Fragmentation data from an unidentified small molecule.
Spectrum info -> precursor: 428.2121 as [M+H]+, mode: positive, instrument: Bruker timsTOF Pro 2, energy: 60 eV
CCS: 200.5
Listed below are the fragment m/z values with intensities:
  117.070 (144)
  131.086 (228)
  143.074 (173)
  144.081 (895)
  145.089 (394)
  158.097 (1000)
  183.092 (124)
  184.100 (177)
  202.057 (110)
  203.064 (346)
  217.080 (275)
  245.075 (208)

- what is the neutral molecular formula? C22H29N5O2S
- Resolved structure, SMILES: Cc1ccc(C)c(-n2ccnc2SCC(=O)N2CCN(CC(=O)NC3CC3)CC2)c1
